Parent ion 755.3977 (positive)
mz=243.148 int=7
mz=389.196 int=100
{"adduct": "[2M+Na]+", "formula": "C21H26N4O2", "fragments": "243.148 C13H20N2NaO+", "rdbe": "11", "groups": "lactam, tertiary amine, benzene ring, pyrrolidine", "smiles": "O=C1CCCN1CCN1CC2CCCC2(c2nc(-c3ccccc3)no2)C1", "name": "1-{2-[(3aS,6aS)-3a-(3-phenyl-1,2,4-oxadiazol-5-yl)-octahydrocyclopenta[c]pyrrol-2-yl]ethyl}pyrrolidin-2-one", "instrument": "Bruker timsTOF Pro 2", "collision_energy": "stepped 20/40/60 eV", "ccs": "262.7"}
